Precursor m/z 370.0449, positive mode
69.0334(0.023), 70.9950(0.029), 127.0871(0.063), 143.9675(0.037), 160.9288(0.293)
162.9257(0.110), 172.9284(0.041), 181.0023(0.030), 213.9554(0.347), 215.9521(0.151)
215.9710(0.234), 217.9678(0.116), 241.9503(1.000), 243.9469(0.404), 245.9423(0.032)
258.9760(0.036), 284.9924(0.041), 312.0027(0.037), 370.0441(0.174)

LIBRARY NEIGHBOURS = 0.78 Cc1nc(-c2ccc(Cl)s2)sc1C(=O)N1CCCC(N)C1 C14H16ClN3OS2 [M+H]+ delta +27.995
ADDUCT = [M+H]+
NEUTRAL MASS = 369.0372
FORMULA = C15H16ClN3O2S2
GROUPS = amide, lactam, piperazine, thiophene, thiazole, aryl chloride
SMILES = Cc1nc(-c2ccc(Cl)s2)sc1C(=O)N1CCNC(=O)C1(C)C
NAME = 4-[2-(5-chlorothiophen-2-yl)-4-methyl-1,3-thiazole-5-carbonyl]-3,3-dimethylpiperazin-2-one
INSTRUMENT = Bruker timsTOF Pro 2
COLLISION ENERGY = 40 eV
CCS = 188.1
